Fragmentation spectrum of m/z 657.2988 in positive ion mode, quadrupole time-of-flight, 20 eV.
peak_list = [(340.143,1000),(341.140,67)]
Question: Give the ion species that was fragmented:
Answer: [2M+Na]+
Question: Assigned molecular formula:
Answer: C17H20FN3O2
Question: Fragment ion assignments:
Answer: 340.143 C17H20FN3NaO2+
